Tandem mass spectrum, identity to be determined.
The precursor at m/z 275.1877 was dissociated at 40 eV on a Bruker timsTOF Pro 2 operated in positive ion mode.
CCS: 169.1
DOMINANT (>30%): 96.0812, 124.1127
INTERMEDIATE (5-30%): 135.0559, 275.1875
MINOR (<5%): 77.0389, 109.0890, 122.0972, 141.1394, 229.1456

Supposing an [M+H]+ ion, M works out to 275.1877 - 1.0073 = 274.1804 Da.
Mass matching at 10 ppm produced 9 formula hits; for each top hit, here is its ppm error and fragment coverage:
C12H23FN4O2 -0.3 ppm, 87%
C13H27N2O2P -2.2 ppm, 84%
C15H22N4O +3.9 ppm, 100%
C12H26N4OS -8.4 ppm, 84%
C8H19FN10 +9.5 ppm, 88%
Formula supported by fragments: C15H22N4O, +3.9 ppm, RDBE 7.
The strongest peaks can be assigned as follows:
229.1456 C13H17N4+, loss of C2H6O
135.0559 C7H7N2O+, loss of C8H16N2
124.1127 C8H14N+, loss of C7H9N3O
122.0972 C8H12N+, loss of C7H11N3O
96.0812 C6H10N+, loss of C9H13N3O
The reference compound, O=C(NC1CCN2CCCCC12)c1cc(C2CC2)[nH]n1, has the formula C15H22N4O.
